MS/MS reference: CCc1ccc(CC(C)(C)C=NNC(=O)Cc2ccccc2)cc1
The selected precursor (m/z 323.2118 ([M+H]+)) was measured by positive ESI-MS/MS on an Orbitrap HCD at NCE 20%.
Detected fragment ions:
173.1324:100[C13H17+] 119.0852:98[C9H11+] 188.1433:17[C13H18N+] 323.2123:14[C21H27N2O+] 151.0863:13 131.0853:6[C10H11+] 146.0962:5 117.0696:4[C9H9+] 145.1010:4[C11H13+] 136.0754:4[C8H10NO+] 177.1021:3 147.1165:2[C11H15+]
